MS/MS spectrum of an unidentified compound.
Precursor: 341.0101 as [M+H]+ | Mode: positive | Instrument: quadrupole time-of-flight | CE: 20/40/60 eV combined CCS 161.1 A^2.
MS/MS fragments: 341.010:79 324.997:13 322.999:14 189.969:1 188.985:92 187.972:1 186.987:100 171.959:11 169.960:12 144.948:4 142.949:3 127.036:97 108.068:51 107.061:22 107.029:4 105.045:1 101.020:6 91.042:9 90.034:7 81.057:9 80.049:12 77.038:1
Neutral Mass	340.0023
Formula	C14H11BrF2N2O
Smiles	c1(Br)cc(C)cnc1NC(=O)Cc1cccc(F)c1F
